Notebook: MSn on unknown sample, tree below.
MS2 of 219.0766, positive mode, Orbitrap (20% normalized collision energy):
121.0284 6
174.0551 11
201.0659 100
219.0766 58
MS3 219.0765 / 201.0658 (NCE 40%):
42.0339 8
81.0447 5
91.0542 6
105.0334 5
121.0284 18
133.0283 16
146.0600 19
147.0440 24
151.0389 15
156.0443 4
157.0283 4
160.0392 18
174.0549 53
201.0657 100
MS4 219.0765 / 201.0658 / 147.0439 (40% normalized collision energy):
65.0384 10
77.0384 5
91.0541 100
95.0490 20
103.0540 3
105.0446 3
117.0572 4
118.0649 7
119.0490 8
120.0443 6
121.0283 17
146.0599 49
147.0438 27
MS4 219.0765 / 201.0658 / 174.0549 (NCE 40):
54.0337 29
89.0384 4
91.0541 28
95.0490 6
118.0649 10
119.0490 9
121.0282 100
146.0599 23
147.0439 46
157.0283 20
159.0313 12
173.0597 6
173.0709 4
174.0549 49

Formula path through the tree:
C11H11N2O3+, minus H2O gives C11H9N2O2+, minus C2H2N2 gives C9H7O2+
C11H11N2O3+, minus H2O gives C11H9N2O2+, minus CHN gives C10H8NO2+
ADDUCT	[M+H]+
FORMULA	C11H10N2O3
SMILES	Cn1cc(Oc2ccccc2C(=O)O)cn1
